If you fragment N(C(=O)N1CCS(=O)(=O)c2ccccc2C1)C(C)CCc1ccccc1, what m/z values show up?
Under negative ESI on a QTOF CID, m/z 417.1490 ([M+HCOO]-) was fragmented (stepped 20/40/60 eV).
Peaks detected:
[77.0391 (2) "C6H5-", 116.0503 (2) "C8H6N-", 130.0662 (3) "C9H8N-", 132.0817 (55) "C9H10N-", 196.0439 (100) "C9H10NO2S-", 307.1807 (8) "C20H23N2O-", 371.1434 (93) "C20H23N2O3S-"]
CCS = 195.4
